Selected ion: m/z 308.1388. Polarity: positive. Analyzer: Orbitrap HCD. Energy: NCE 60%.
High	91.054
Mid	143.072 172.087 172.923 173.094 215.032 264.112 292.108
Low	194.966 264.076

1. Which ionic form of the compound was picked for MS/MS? [M+H]+
2. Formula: C18H17N3O2
3. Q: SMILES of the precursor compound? COc1cc(O)ccc1C1Nc2ccccc2-c2cc(C)nn21
4. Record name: 3-methoxy-4-(2-methyl-5,6-dihydropyrazolo[1,5-c]quinazolin-5-yl)phenol
